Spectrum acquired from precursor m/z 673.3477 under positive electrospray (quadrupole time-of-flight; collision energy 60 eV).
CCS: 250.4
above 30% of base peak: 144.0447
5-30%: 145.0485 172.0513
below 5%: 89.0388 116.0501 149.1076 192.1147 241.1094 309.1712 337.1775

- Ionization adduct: [2M+H]+
- Give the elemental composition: C18H20N6O
- Identify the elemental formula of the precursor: C36H41N12O2+
- Which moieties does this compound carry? amide; benzene ring; pyrrolidine; pyrazole
- Any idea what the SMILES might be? Cc1n[nH]c(C)c1C1CCCN1C(=O)c1ccc(-n2ccnn2)cc1
- Identity: 1-{4-[2-(3,5-dimethyl-1H-pyrazol-4-yl)pyrrolidine-1-carbonyl]phenyl}-1H-1,2,3-triazole
